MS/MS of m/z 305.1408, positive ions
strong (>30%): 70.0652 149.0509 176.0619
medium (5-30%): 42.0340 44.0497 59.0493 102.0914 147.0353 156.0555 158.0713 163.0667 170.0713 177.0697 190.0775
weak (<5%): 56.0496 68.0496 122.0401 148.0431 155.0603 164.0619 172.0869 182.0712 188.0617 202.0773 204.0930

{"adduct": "[M+H]+", "formula": "C15H17FN4O2", "groups": "lactam; methoxy; benzene ring; piperazine; pyrimidine; aryl fluoride", "smiles": "COCCN1CCN(c2ncnc3cccc(F)c23)CC1=O", "instrument": "Orbitrap ID-X", "collision_energy": "NCE 60"}
